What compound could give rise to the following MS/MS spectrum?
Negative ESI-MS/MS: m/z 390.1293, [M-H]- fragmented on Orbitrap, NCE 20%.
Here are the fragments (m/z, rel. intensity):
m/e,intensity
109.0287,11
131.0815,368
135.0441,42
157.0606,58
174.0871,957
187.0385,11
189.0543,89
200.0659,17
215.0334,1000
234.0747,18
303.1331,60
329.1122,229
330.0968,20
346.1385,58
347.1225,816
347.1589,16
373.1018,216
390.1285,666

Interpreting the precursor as [M-H]- gives M = 390.1293 + 1.0073, i.e. 391.1366 Da.
Q: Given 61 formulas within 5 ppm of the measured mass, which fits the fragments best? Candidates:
C12H22FN9OS2 -1.8 ppm, 78%
C12H28ClFN5O2PS -2.1 ppm, 95%
C18H21N3O7 -3.5 ppm, 99%
Scoring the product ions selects C18H21N3O7 (mass error -3.5 ppm, RDBE 10).
Breaking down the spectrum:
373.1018 C18H17N2O7-, loss of ammonia (H3N)
347.1225 C17H19N2O6-, loss of isocyanic acid (CHNO)
346.1385 C17H20N3O5-, loss of carbon dioxide (CO2)
329.1122 C17H17N2O5-, loss of CH3NO2
303.1331 C16H19N2O4-, loss of C2HNO3
174.0871 C6H12N3O3-, loss of C12H8O4
157.0606 C6H9N2O3-, loss of C12H11NO4
135.0441 C8H7O2-, loss of C10H13N3O5
131.0815 C5H11N2O2-, loss of C13H9NO5
Annotation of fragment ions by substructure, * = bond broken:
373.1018 *C(=O)NCCCC(NC(=O)Cc1c(C)c2ccc(O)cc2oc1=O)C(=O)O
347.1225 *NCCCC(NC(=O)Cc1c(C)c2ccc(O)cc2oc1=O)C(=O)O
346.1385 *C(CCCNC(N)=O)NC(=O)Cc1c(C)c2ccc(O)cc2oc1=O
303.1331 *NCCCC(*)NC(=O)Cc1c(C)c2ccc(O)cc2oc1=O
Pretty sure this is EiM07-20341, C18H21N3O7, SMILES Cc1c(CC(=O)NC(CCCNC(N)=O)C(=O)O)c(=O)oc2cc(O)ccc12.
WARNING: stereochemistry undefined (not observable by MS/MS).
